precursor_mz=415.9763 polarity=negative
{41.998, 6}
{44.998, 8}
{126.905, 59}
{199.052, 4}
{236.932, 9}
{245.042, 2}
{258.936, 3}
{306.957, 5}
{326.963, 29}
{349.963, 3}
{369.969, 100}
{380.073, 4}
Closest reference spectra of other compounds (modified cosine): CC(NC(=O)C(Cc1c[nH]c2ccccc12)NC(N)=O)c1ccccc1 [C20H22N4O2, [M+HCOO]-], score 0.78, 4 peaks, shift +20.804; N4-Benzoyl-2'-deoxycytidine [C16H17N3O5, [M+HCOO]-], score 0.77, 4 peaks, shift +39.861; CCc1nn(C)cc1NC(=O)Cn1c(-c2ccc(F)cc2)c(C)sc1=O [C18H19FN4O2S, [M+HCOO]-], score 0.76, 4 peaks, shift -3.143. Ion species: [M+HCOO]-. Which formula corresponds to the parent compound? C9H11FIN3O4. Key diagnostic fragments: 126.905 = iodide; 41.998 = cyanate. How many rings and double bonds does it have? 5. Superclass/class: Pyrimidine nucleosides / Pyrimidine 2-deoxyribonucleosides. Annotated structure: Nc1nc(=O)n(C2OC(CO)C(O)C2F)cc1I. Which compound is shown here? Fiacitabine. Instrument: Orbitrap ID-X. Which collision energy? 20% (normalized).
